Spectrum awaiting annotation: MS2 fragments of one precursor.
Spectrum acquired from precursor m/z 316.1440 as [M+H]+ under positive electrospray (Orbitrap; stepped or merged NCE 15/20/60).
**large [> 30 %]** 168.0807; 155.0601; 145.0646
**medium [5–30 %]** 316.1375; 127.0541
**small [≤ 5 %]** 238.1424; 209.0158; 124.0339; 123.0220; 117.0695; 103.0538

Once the [M+H]+ adduct is accounted for, M = 316.1440 - 1.0073 = 315.1367 Da.
Only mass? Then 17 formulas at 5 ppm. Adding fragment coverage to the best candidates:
C10H15F2N9O -0.1 ppm, 72%
C20H17N3O -1.4 ppm, 96%
C9H22FN5O4S -3.0 ppm, 95%
C13H14FN9 +3.5 ppm, 80%
C11H25NO7S +4.9 ppm, 74%
Parsimony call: C20H17N3O (-1.4 ppm, RDBE 14) beats C9H22FN5O4S, which covers the fragments equally but needs more heteroatom kinds.
Proposed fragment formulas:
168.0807 C12H10N+, loss of C8H8N2O
127.0541 C10H7+, loss of C10H11N3O
The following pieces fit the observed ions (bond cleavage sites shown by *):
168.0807 *N=C(C)c1ccc2ccccc2c1
127.0541 *c1ccc2ccccc2c1
Solution: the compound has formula C20H17N3O and SMILES CC(=Nn1c(C)cc(C)c(C#N)c1=O)c1ccc2ccccc2c1.
